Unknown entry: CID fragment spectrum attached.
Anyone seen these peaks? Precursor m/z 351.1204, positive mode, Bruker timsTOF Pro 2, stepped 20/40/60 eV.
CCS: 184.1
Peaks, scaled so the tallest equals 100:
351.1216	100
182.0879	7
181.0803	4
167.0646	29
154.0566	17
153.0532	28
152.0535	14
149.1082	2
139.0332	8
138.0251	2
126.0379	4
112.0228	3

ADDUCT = [M+H]+
NEUTRAL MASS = 350.1123
PRECURSOR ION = C17H23N2O2S2+
FORMULA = C17H22N2O2S2
SMILES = O=S(=O)(c1cccc(CC)c1)N(C)C1CCCc2nc(C)sc21
